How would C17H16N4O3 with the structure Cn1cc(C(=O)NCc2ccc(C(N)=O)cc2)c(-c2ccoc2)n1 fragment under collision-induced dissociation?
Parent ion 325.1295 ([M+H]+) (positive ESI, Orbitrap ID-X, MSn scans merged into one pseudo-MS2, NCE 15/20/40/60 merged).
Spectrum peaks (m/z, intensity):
42.0338(0.16) / 51.0229(0.03) / 52.0181(0.02) / 54.0338(0.04) / 65.0385(0.11) / 78.0337(0.05) /
92.0494(0.07) / 106.0286(0.04) / 106.0648(0.16) / 119.0603(0.13) / 147.0552(0.43) / 175.0502(1.00) /
308.1032(0.03) / 325.1290(0.04)
